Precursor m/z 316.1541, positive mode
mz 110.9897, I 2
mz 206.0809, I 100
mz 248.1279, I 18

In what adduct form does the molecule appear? [M+H]+. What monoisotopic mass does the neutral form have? 315.1471. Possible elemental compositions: C18H21NO4 (-0.7 ppm), C11H21N7O2S (-2.9 ppm), C11H27ClN3O3P (-3.3 ppm), C12H27Cl2N3O2 (-3.8 ppm), C9H20F3N7S (+4.8 ppm); 20 CHNOPSFCl formulas within 5 ppm. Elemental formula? C18H21NO4. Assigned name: propan-2-yl 4-(furan-2-yl)-2-methyl-5-oxo-1,4,5,6,7,8-hexahydroquinoline-3-carboxylate. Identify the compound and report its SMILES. CC1=C(C(=O)OC(C)C)C(c2ccco2)C2=C(CCCC2=O)N1. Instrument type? Orbitrap ID-X. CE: NCE 30.
